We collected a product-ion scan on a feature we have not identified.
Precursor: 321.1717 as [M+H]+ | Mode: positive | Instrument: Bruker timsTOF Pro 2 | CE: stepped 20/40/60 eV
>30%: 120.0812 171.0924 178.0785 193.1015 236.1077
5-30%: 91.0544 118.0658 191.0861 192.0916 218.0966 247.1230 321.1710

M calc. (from [M+H]+): 321.1717 - 1.0073 = 320.1644 Da
Mass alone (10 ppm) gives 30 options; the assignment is C19H20N4O, error +2.2 ppm, RDBE 12.
Can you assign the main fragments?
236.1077 C16H14NO+, loss of C3H7N3
218.0966 C16H12N+, loss of C3H9N3O
120.0812 C8H10N+, loss of C11H11N3O
118.0658 C8H8N+, loss of C11H13N3O
91.0544 C7H7+, loss of C12H14N4O; benzyl/tropylium
Candidate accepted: NCc1cccc(CNC(=O)C(c2ccccc2)n2cccn2)c1, C19H20N4O.
